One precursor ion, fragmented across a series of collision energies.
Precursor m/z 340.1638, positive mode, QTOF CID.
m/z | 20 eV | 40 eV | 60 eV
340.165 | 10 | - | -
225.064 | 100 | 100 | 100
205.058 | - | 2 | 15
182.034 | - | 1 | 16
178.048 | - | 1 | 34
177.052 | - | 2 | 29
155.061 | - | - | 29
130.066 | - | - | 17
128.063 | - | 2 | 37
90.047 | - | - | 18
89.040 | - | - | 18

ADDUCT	[M+H]+
FORMULA	C17H20F3N3O
SMILES	OC1CCC(NCc2ccc(-n3ccc(C(F)(F)F)n3)cc2)CC1
